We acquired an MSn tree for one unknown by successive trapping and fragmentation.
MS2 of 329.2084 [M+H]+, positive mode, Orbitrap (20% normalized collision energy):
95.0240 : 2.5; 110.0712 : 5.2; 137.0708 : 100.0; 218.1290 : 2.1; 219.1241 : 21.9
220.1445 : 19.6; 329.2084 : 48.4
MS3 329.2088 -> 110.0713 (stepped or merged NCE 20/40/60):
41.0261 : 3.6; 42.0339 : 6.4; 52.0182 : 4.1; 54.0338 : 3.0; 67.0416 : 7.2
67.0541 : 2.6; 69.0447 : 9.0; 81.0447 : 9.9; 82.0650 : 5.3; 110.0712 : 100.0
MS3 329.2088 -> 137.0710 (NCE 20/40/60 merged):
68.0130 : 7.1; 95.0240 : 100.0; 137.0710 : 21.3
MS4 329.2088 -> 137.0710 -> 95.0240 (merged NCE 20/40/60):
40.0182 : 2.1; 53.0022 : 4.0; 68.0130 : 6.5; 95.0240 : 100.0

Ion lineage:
C17H25N6O+ -(C12H17N3O)-> C5H8N3+
C17H25N6O+ -(C10H16N4)-> C7H9N2O+ -(C3H6)-> C4H3N2O+
1. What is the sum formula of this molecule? C17H24N6O
2. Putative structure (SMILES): c1(N(C)C2CCN(C(=O)c3cnn(C(C)C)c3)CC2)cccnn1
